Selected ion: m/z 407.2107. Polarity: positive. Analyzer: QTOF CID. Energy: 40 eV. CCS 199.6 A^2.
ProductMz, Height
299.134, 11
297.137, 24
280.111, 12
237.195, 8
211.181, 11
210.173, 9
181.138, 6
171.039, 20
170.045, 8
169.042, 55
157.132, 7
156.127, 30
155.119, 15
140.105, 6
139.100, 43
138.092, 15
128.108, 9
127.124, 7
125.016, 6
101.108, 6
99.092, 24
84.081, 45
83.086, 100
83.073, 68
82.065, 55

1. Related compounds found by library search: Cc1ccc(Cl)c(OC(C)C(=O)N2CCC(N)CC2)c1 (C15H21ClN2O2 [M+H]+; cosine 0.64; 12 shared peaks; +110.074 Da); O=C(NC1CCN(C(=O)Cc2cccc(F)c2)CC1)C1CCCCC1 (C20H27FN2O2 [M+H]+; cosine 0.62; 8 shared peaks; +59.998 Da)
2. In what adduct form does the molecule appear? [M+H]+
3. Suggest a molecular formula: C22H31ClN2O3
4. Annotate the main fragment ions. 169.042 C9H10ClO+; 156.127 C8H16N2O+; 139.100 C8H13NO+; 99.092 C5H11N2+; 84.081 C5H10N+; 83.086 C6H11+; 83.073 C5H9N+; 82.065 C5H8N+
5. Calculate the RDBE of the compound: 8
6. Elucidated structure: Cc1cc(Cl)ccc1OC(C)C(=O)N1CCC(NC(=O)C2CCCCC2)CC1
7. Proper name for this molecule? N-{1-[2-(4-chloro-2-methylphenoxy)propanoyl]piperidin-4-yl}cyclohexanecarboxamide
